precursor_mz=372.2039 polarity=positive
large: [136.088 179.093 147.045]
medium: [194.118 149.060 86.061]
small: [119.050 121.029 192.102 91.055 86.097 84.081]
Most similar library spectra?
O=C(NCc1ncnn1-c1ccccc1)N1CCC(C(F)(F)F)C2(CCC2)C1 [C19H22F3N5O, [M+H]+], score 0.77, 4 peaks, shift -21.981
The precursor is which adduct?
[M+H]+
Give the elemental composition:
C19H25N5O3
Fragmentation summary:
194.118 C11H16NO2+; 179.093 C8H11N4O+; 149.060 C9H9O2+; 147.045 C9H7O2+; 136.088 C7H10N3+; 86.061 C4H8NO+
Groups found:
urea, benzene ring
Can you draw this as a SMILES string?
CCN(CC1COc2ccccc2O1)C(=O)NC1CCCn2nc(C)nc21
Instrument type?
Bruker timsTOF Pro 2
Energy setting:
40 eV
Collision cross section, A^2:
181.0
